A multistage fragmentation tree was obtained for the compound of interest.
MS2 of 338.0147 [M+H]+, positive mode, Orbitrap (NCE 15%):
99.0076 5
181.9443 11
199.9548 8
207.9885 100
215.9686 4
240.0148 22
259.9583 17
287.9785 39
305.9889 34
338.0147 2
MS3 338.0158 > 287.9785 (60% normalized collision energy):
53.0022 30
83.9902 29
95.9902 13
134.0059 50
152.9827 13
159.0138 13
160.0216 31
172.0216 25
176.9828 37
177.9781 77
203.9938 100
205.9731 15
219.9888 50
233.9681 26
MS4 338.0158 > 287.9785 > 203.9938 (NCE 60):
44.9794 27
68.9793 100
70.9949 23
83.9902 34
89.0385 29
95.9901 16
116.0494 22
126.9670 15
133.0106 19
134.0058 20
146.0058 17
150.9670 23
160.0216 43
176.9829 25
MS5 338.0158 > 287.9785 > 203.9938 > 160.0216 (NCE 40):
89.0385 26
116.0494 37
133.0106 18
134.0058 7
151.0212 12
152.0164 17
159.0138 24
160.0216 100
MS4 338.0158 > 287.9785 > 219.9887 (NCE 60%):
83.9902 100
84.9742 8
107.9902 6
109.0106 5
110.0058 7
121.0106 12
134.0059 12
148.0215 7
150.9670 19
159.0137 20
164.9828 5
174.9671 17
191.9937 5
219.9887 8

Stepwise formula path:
C14H12NO5S2+ -(CH6O2)-> C13H6NO3S2+ -(C3O3)-> C10H6NS2+ -(CS)-> C9H6NS+
C14H12NO5S2+ -(CH6O2)-> C13H6NO3S2+ -(C3O2)-> C10H6NOS2+
1. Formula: C14H11NO5S2
2. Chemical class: Bi- and oligothiophenes
3. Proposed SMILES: N(C(=O)C=CC(=O)O)c1cc(-c2cccs2)sc1C(=O)OC
